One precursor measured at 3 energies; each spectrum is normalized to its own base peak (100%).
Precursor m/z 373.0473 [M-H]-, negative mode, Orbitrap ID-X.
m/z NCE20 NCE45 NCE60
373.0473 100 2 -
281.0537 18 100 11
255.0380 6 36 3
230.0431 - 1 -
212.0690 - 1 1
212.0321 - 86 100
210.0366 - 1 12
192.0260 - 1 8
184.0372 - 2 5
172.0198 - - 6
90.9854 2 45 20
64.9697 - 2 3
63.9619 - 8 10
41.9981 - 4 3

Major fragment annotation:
281.0537 C13H8F3N2O2-; 90.9854 C2H3O2S-; 63.9619 O2S-
Best-fit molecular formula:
C15H13F3N2O4S
Best-matching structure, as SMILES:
O=C(c1cc2cccc(C(F)(F)F)c2[nH]c1=O)N1CCS(=O)(=O)CC1
